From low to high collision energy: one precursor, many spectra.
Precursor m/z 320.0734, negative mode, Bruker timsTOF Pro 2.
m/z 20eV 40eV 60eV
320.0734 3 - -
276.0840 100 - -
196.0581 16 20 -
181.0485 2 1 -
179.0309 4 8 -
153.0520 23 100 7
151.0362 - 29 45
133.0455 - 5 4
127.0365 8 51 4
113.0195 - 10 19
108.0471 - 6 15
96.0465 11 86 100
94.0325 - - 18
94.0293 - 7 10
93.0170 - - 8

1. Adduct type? [M-H]-
2. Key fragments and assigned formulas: 276.0840 C15H12F2NO2-; 196.0581 C10H8F2NO-; 153.0520 C9H7F2-; 151.0362 C9H5F2-; 127.0365 C7H5F2-; 113.0195 C6H3F2-
3. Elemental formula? C16H13F2NO4
4. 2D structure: O=C(O)c1ccc(CNC(=O)C2CC2c2ccc(F)c(F)c2)o1
